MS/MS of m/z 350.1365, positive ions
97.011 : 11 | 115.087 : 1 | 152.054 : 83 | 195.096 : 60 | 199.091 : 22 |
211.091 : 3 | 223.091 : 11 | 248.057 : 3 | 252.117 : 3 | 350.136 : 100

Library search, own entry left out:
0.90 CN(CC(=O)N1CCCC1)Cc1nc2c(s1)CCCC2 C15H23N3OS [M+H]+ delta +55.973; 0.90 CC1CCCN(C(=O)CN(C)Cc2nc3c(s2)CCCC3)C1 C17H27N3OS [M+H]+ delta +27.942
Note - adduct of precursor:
[M+H]+
So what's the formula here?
C17H23N3OS2
Major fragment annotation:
199.091 C9H15N2OS+, 195.096 C10H15N2S+, 152.054 C8H10NS+
functional_groups:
amide; tertiary amine; thiophene; thiazole
Putative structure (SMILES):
CN(CC(=O)N(C)Cc1cccs1)Cc1nc2c(s1)CCCC2
Instrument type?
Bruker timsTOF Pro 2
Which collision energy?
20 eV
CCS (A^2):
182.5
